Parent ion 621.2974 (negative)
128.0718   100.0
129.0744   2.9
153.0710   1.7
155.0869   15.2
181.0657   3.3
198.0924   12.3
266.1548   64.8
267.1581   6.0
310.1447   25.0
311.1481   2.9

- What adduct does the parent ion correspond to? [2M-H]-
- Elemental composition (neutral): C19H21NO3
- What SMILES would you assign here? O=C(O)C1CCCN(C(=O)CCc2ccc3ccccc3c2)C1
- MS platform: Bruker timsTOF Pro 2
- Which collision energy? 60 eV
- Collision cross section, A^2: 244.5
